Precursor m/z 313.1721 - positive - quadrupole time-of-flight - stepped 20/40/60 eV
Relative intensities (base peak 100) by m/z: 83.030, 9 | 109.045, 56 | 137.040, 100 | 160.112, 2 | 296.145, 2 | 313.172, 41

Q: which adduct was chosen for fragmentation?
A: [M+H]+
Q: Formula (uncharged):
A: C19H21FN2O
Q: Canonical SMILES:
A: Cc1cc(C(=O)N2CC(CN)C(c3ccccc3)C2)ccc1F
